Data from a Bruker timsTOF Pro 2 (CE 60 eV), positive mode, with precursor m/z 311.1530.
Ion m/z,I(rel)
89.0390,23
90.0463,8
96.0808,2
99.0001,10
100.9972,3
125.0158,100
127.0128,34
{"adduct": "[M+H]+", "neutral_mass": "310.1448", "precursor_ion": "C16H24ClN2O2+", "diagnostic_ions": "125.0158 = chlorobenzyl", "formula": "C16H23ClN2O2", "groups": "amide; methoxy; tertiary amine; benzene ring; piperidine; aryl chloride", "smiles": "COCC(=O)NCC1CCN(Cc2ccccc2Cl)CC1"}
